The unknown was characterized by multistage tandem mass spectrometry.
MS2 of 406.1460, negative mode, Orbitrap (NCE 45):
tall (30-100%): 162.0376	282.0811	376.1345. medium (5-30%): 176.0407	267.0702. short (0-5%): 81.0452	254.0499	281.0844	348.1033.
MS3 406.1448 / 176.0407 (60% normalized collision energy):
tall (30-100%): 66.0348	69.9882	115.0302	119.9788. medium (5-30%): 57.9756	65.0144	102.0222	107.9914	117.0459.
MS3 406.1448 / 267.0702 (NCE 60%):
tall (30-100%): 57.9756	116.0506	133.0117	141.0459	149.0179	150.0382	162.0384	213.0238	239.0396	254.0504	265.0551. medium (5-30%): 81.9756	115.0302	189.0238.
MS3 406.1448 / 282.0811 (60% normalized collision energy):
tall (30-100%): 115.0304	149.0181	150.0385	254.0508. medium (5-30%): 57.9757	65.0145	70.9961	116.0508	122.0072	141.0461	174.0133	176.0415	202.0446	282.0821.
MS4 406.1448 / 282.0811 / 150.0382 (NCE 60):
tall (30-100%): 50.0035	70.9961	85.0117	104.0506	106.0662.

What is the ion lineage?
C20H20N7OS-, minus C6H9N3O gives C14H11N4S-
C20H20N7OS-, minus C6H8N2O gives C14H12N5S-
ADDUCT	[M-H]-
FORMULA	C20H21N7OS
SMILES	c12c(NC(CO)c3cnn(C)c3)nc(-c3cnccn3)nc1sc1c2CCCC1
